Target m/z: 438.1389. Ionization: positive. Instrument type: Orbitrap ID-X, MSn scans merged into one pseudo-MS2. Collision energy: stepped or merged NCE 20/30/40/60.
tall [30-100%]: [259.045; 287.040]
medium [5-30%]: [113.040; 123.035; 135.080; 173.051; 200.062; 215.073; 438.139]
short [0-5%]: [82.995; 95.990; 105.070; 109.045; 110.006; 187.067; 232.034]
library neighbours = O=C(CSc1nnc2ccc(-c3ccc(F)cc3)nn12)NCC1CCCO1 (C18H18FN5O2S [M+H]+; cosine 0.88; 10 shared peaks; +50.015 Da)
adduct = [M+H]+
candidate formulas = C22H20FN5O2S (-1.3 ppm), C13H20FN7O9 (+2.2 ppm), C19H26F3NO3S2 (+2.3 ppm), C13H29ClFN5O4S2 (-4.0 ppm); 111 CHNOPSFCl formulas within 5 ppm
formula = C22H20FN5O2S
fragments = 287.040 C13H8FN4OS+; 259.045 C12H8FN4S+; 215.073 C11H8FN4+; 135.080 C9H11O+; 95.990 C4H2NS+
smiles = COc1ccccc1CCNC(=O)CSc1nnc2ccc(-c3ccc(F)cc3)nn12
